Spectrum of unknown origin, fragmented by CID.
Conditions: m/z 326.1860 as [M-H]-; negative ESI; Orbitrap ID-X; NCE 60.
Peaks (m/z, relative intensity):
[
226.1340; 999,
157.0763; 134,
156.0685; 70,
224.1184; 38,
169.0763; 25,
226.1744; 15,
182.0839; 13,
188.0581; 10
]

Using [M-H]-, the arithmetic 326.1860 + 1.0073 gives 327.1933 Da for M.
Accurate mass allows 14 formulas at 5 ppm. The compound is C19H25N3O2 (-4.3 ppm, 9 rings plus double bonds).
Assign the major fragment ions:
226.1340 C14H16N3-, loss of a Boc group, as isobutene + CO2 (C5H8O2)
224.1184 C14H14N3-, loss of C5H10O2
157.0763 C10H9N2-, loss of C9H15NO2
156.0685 C10H8N2-, loss of C9H16NO2
Matched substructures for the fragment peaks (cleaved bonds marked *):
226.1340 *N1CCCC(c2ncc(-c3ccccc3)[nH]2)C1
224.1184 *N1CCCC(c2ncc(-c3ccccc3)[nH]2)C1
157.0763 *C(*)c1ncc(-c2ccccc2)[nH]1
156.0685 *C(*)c1ncc(-c2ccccc2)[nH]1
What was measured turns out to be CC(C)(C)OC(=O)N1CCCC(c2ncc(-c3ccccc3)[nH]2)C1, i.e. C19H25N3O2.
